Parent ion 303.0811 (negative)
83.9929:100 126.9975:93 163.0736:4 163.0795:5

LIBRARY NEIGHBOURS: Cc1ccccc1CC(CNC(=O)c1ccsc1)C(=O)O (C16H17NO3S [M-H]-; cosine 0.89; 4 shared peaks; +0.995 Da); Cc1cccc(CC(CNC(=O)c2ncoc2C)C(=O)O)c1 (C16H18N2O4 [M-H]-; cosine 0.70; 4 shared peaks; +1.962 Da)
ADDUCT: [M-H]-
FORMULA: C15H16N2O3S
GROUPS: carboxylic acid, amide, benzene ring, thiazole
SMILES: Cc1ccccc1CC(CNC(=O)c1cscn1)C(=O)O
INSTRUMENT: Bruker timsTOF Pro 2
COLLISION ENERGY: 40 eV
CCS: 176.1
